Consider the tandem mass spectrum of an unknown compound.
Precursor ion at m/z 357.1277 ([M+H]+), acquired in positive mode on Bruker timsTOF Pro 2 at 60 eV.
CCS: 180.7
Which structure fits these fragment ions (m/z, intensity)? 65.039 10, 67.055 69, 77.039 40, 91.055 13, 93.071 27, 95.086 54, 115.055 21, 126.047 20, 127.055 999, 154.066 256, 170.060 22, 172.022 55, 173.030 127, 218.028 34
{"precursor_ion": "C19H21N2O3S+", "fragments": "173.030 C10H7NS+, 172.022 C10H6NS+, 154.066 C11H8N+, 127.055 C10H7+, 67.055 C5H7+", "formula": "C19H20N2O3S", "smiles": "O=C(CN1c2cccc3cccc(c23)S1(=O)=O)NC(C1CC1)C1CC1"}
